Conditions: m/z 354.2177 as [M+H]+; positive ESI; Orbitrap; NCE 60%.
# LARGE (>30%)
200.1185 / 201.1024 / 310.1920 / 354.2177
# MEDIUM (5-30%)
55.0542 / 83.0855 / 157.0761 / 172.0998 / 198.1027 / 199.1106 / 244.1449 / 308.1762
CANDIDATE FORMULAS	C12H29FN7O2P (0.0 ppm), C21H27N3O2 (+0.3 ppm), C13H31N5O4S (+2.1 ppm), C15H33Cl2N5 (-2.5 ppm), C14H24FN9O (+4.6 ppm); 16 CHNOPSFCl formulas within 5 ppm
FORMULA	C21H27N3O2
CLASS	Aminoquinolines and derivatives
SMILES	Cc1cc(N2CCOCC2)nc2ccc(NC(=O)C3CCCCC3)cc12
